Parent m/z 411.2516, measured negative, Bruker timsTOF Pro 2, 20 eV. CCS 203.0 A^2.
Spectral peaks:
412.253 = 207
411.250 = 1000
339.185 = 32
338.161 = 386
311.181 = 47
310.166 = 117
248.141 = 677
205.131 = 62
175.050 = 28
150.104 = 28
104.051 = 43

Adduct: [M-H]-
Candidate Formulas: C13H34FN10O2P (+0.2 ppm), C22H32N6O2 (+0.5 ppm), C19H33F5N4 (-8.9 ppm); 55 CHNOPSFCl formulas within 10 ppm
Formula: C22H32N6O2
Groups: amide, urea, benzene ring
Smiles: CCN(CC)C(=O)C(NC(=O)NCCc1nnc2n1CCCCC2)c1ccccc1
Name: N,N-diethyl-2-phenyl-2-{[(2-{5H,6H,7H,8H,9H-[1,2,4]triazolo[4,3-a]azepin-3-yl}ethyl)carbamoyl]amino}acetamide
